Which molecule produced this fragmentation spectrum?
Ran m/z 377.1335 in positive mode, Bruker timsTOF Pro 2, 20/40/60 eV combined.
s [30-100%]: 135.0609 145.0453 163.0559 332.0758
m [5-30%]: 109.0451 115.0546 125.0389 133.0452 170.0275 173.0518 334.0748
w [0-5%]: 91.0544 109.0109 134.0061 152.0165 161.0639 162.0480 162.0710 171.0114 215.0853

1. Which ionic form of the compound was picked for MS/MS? [M+H]+
2. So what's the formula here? C19H21FN2O3S
3. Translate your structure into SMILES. CN(C)S(=O)(=O)c1ccccc1CNC(=O)C1CC1c1ccccc1F
